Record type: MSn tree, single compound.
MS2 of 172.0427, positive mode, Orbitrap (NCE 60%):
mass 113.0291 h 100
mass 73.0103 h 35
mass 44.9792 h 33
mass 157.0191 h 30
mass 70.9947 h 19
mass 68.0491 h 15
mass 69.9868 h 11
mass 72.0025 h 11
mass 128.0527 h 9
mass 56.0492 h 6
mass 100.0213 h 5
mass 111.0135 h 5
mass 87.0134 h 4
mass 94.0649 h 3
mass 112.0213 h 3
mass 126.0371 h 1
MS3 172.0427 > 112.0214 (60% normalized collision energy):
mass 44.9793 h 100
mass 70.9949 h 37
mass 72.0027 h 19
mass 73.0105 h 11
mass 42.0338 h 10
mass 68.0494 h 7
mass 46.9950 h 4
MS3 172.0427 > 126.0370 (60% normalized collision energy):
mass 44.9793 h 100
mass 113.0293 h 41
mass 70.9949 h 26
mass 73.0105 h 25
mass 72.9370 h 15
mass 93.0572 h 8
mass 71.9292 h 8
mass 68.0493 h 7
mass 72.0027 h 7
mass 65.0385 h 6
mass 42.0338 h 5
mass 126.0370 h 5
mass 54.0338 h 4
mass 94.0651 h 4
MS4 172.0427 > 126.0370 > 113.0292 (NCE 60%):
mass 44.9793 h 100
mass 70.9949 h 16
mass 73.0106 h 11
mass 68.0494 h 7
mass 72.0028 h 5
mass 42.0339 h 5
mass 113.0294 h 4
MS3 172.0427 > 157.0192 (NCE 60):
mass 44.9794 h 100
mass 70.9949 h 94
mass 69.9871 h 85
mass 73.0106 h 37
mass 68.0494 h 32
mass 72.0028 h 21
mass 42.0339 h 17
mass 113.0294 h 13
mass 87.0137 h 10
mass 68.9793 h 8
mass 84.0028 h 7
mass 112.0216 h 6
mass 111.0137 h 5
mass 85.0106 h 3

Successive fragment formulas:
C7H10NO2S+ -(C2H4O2)-> C5H6NS+
C7H10NO2S+ -(CH2O2)-> C6H8NS+ -(CH)-> C5H7NS+
C7H10NO2S+ -(CH3)-> C6H7NO2S+
Precursor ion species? [M+H]+. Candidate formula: C7H9NO2S. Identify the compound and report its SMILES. CCc1nc(C)c(C(=O)O)s1.
